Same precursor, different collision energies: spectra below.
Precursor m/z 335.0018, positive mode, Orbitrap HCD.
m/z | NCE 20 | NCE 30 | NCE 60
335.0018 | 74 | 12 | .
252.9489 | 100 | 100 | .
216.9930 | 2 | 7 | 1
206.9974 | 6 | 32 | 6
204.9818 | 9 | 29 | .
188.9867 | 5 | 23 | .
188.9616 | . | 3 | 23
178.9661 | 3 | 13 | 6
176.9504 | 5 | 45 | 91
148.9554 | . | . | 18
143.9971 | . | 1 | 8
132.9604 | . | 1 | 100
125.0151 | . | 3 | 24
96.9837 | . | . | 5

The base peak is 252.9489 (C8H7Cl2O3S+) when the collision energy is low and 132.9604 (C5H3Cl2+) when it is high.
How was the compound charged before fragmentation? [M+H]+. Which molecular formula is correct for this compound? C12H12Cl2N2O3S. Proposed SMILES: c1(OCC)cc(Cl)c(S(=O)(=O)n2ccnc2C)cc1Cl.
